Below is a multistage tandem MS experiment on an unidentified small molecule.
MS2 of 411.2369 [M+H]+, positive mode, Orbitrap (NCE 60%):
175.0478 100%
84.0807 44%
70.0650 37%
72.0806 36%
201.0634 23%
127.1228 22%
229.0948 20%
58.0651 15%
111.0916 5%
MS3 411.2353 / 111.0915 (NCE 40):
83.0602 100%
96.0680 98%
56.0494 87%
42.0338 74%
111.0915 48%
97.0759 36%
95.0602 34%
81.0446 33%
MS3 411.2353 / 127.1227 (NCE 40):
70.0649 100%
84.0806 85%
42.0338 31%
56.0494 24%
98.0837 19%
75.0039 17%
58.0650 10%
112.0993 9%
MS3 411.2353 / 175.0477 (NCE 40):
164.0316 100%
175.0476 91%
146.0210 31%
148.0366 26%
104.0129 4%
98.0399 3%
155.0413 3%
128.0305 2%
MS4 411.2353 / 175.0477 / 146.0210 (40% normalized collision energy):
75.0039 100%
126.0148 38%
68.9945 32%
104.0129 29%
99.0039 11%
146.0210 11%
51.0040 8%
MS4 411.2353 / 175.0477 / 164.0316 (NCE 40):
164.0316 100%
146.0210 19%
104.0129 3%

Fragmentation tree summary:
C21H30F3N4O+, minus C15H19F3N2O gives C6H11N2+
C21H30F3N4O+, minus C14H15F3N2O gives C7H15N2+
C21H30F3N4O+, minus C14H24N2O gives C7H6F3N2+, minus CH3N gives C6H3F3N+
formula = C21H29F3N4O
smiles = CCN1CCN(CC#CCOC2CCN(c3cc(C(F)(F)F)ccn3)CC2)CC1
